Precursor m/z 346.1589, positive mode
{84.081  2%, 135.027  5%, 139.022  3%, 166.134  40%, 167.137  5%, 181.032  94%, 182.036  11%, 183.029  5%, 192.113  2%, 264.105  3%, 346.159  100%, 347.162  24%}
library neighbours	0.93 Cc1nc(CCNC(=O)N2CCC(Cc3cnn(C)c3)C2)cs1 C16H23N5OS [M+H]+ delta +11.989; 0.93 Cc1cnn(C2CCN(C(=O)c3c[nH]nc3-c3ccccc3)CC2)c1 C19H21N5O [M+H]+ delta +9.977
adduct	[M+H]+
neutral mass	345.1511
formula	C18H23N3O2S
fragments	181.032 C9H9O2S+, 166.134 C9H16N3+, 135.027 C8H7S+
smiles	Cc1cnn(C2CCCN(C(=O)CC3OCCc4ccsc43)C2)c1
instrument	Bruker timsTOF Pro 2
collision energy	20 eV
ccs	170.6
